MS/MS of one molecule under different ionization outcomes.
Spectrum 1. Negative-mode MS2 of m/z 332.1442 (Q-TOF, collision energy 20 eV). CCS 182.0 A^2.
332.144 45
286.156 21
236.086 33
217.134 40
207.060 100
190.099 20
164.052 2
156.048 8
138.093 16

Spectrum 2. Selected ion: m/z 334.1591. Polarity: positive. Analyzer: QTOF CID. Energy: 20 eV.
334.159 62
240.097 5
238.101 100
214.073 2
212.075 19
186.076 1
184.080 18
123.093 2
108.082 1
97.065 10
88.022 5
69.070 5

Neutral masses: 333.1515 from 332.1442 as [M-H]-, 333.1518 from 334.1591 as [M+H]+.
Formula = C17H23N3O2S
Fragments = from the [M-H]- precursor, 286.156 C16H20N3O2-, 236.086 C11H14N3OS-, 207.060 C10H11N2OS-, 190.099 C10H12N3O-, 138.093 C8H12NO-
Smiles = Cc1ccc(CNC(=O)C2CSCN2C(=O)C2CCCC2)cn1
Name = 3-cyclopentanecarbonyl-N-[(6-methylpyridin-3-yl)methyl]-1,3-thiazolidine-4-carboxamide
